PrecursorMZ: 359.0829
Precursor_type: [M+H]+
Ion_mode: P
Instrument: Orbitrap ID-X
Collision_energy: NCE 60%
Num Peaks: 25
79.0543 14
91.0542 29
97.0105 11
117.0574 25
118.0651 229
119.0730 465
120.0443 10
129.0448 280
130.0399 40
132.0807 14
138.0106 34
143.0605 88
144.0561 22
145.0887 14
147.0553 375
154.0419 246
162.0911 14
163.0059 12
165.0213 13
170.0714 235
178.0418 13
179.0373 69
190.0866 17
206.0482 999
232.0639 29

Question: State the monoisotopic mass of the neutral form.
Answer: 358.0752
Question: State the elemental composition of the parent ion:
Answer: C18H17Cl2N4+
Question: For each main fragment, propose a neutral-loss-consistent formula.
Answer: 206.0482 C10H9ClN3+; 179.0373 C9H8ClN2+; 170.0714 C10H8N3+; 154.0419 C8H9ClN+; 143.0605 C9H7N2+; 129.0448 C8H5N2+; 119.0730 C8H9N+; 118.0651 C8H8N+
Question: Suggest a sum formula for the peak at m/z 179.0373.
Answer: C9H8ClN2+
Question: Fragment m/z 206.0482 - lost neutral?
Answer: C8H8ClN
Question: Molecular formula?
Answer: C18H16Cl2N4
Question: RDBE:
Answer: 12
Question: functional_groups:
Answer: aniline nitrogen, benzene ring, piperazine, aryl chloride
Question: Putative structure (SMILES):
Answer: c1(Cl)ccc(N2CCN(c3nc4ccccc4nc3Cl)CC2)cc1
